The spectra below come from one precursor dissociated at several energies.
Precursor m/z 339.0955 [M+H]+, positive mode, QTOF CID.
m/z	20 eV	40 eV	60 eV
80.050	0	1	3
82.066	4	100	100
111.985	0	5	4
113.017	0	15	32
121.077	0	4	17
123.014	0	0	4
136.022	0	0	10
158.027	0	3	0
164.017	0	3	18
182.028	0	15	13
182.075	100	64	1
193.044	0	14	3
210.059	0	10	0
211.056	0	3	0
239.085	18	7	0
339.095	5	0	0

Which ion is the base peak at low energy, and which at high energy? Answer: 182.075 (C8H12N3S+) and 82.066 (C5H8N+), respectively.
{"fragments": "239.085 C11H15N2O2S+; 193.044 C9H9N2OS+; 182.075 C8H12N3S+; 182.028 C8H8NO2S+; 164.017 C8H6NOS+; 113.017 C4H5N2S+; 82.066 C5H8N+", "formula": "C14H18N4O2S2", "smiles": "CCOC(=O)c1csc(C2CCCN2Cc2nnc(C)s2)n1"}
